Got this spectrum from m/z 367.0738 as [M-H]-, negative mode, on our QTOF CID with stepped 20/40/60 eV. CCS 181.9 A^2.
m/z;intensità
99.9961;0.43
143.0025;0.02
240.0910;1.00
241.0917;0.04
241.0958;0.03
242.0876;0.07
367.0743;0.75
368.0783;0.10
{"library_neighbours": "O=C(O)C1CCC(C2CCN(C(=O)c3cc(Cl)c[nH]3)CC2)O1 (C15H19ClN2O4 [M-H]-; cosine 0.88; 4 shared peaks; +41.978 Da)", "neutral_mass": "368.0807", "formula": "C16H18Cl2N4O2", "precursor_ion": "C16H17Cl2N4O2-", "groups": "amide; pyrrolidine; aryl chloride", "smiles": "O=C(c1cc(Cl)c[nH]1)N1CCCC1CCNC(=O)c1cc(Cl)c[nH]1"}
